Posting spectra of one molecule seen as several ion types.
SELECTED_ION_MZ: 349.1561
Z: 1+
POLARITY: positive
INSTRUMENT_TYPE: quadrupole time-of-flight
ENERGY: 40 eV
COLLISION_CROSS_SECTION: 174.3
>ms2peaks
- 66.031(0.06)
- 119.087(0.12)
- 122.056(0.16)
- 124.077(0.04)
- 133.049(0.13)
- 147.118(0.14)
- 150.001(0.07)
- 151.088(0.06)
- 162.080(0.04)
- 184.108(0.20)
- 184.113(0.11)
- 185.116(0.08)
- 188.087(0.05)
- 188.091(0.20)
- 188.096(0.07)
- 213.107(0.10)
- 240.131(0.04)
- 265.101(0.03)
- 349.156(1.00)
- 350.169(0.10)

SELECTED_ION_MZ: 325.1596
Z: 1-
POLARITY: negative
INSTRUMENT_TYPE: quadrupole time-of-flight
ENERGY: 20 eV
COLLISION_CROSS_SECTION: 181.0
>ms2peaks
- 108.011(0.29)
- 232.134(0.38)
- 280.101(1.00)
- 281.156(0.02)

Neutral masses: 326.1669 from 349.1561 as [M+Na]+; 326.1669 from 325.1596 as [M-H]-.
1. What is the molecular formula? C16H26N2O3S
2. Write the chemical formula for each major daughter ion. from the [M+Na]+ precursor, 184.108 C11H15NNa+, 147.118 C11H15+, 133.049 C6H8NNaO+, 122.056 C5H9NNaO+, 66.031 C2H5NNa+
3. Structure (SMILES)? Cc1cc(C)cc(CC(C)NC(=O)CCS(=O)(=O)N(C)C)c1
4. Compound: N-[1-(3,5-dimethylphenyl)propan-2-yl]-3-(dimethylsulfamoyl)propanamide
